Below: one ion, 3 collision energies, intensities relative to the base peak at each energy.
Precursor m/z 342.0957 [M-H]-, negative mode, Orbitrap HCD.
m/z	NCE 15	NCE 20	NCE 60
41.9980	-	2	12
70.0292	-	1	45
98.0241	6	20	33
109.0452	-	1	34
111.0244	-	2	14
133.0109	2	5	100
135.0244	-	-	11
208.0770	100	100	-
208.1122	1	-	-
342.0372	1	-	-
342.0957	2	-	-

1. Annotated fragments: 98.0241 C4H4NO2-; 70.0292 C3H4NO-; 41.9980 CNO-
2. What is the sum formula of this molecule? C19H18FNO2S
3. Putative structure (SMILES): CC(O)(CNC(=O)Cc1ccc(F)cc1)c1cc2ccccc2s1
